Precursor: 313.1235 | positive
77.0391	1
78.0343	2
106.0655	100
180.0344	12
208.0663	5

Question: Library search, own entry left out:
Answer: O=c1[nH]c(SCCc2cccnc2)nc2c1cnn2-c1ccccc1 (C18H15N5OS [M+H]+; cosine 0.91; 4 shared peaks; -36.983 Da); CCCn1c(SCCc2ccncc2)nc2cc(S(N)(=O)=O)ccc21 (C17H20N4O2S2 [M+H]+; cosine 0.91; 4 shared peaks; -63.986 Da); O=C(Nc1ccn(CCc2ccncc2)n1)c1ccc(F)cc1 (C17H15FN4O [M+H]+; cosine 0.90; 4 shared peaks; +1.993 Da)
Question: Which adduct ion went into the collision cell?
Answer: [M+H]+
Question: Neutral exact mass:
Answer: 312.1157
Question: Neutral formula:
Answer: C15H16N6S
Question: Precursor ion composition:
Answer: C15H17N6S+
Question: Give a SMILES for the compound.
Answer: n1ccnc(-c2nnc(SCCc3ccncc3)n2CC)c1
Question: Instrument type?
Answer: Bruker timsTOF Pro 2
Question: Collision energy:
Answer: 40 eV
Question: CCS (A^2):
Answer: 175.8
